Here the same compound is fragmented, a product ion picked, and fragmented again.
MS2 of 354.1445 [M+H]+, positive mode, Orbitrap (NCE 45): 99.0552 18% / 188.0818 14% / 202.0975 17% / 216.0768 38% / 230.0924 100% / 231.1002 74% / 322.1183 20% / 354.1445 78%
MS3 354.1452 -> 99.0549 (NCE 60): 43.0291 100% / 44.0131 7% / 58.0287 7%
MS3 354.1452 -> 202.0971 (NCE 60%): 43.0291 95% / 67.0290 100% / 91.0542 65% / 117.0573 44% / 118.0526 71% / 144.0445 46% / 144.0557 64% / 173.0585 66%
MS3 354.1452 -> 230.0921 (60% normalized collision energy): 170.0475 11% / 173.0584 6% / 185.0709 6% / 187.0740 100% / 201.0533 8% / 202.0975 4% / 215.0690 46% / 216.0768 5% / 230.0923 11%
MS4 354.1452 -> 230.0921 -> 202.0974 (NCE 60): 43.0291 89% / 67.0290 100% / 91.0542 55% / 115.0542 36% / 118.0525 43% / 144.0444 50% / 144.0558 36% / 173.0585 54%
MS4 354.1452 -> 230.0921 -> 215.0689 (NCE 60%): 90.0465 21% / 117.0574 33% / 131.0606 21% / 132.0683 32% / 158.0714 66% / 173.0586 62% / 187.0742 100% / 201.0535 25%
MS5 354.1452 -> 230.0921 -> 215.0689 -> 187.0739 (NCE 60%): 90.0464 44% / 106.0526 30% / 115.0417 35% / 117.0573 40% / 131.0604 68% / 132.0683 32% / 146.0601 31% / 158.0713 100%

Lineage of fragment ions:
C19H20N3O4+ -(C8H8O3)-> C11H12N3O+
C19H20N3O4+ -(C7H8O2)-> C12H12N3O2+ -(CO)-> C11H12N3O+
C19H20N3O4+ -(C7H8O2)-> C12H12N3O2+ -(CH3)-> C11H9N3O2+ -(CO)-> C10H9N3O+
1. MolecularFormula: C19H19N3O4
2. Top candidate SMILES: COc1cccc(Oc2c(C)nc(N)nc2-c2ccc(OC)cc2O)c1
